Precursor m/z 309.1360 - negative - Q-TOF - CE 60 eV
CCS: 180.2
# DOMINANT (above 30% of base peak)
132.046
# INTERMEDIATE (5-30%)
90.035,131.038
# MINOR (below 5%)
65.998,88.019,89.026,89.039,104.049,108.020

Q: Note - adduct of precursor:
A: [M-H]-
Q: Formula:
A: C17H18N4O2
Q: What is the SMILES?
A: Cc1ccc2oc(C(=O)Nc3ccnn3C(C)C3CC3)cc2n1
